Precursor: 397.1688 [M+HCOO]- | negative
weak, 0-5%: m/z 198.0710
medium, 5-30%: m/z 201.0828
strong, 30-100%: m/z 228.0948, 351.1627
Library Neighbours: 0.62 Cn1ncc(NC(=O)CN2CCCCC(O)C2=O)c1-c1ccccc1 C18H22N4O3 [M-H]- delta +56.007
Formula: C20H21FN4O
Fragments: 351.1627 C20H20FN4O-, 228.0948 C13H11FN3-, 201.0828 C12H10FN2-
Neutral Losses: CH2O2 (formic acid from the adduct) to 351.1627
Rdbe: 12
Smiles: C1=CCCC(NC(=O)N2CCc3nnc(-c4ccc(F)cc4)cc3C2)C1
Name: N-(cyclohex-3-en-1-yl)-3-(4-fluorophenyl)-5H,6H,7H,8H-pyrido[4,3-c]pyridazine-6-carboxamide
Instrument: Bruker timsTOF Pro 2
Collision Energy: stepped 20/40/60 eV
Ccs: 198.5
